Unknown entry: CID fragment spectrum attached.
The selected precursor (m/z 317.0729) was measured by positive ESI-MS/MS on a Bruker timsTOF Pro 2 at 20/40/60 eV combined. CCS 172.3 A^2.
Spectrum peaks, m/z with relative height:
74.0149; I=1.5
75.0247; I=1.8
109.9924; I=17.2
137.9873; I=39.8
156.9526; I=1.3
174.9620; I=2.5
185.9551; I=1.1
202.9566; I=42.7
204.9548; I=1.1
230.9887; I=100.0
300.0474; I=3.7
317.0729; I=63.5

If [M+H]+ is correct, the neutral compound is 317.0729 - 1.0073 = 316.0656 Da.
Formula: C13H17ClN2O3S, +2.5 ppm, RDBE 6 (one of 77 candidates at 10 ppm).
With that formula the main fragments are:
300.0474 C13H15ClNO3S+, loss of ammonia (H3N)
230.9887 C9H8ClO3S+, loss of C4H10N2
202.9566 C7H4ClO3S+, loss of C6H14N2
137.9873 C7H3ClO+, loss of C6H15N2O2S
Substructure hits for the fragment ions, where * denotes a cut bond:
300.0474 *C1CCN(C(=O)c2cc(S(=O)(=O)CC)ccc2Cl)C1
230.9887 *C(=O)c1cc(S(=O)(=O)CC)ccc1Cl
202.9566 *C(=O)c1cc(S(*)(=O)=O)ccc1Cl
137.9873 *C(=O)c1cc(*)ccc1Cl
The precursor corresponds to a C13H17ClN2O3S species with structure CCS(=O)(=O)c1ccc(Cl)c(C(=O)N2CCC(N)C2)c1.
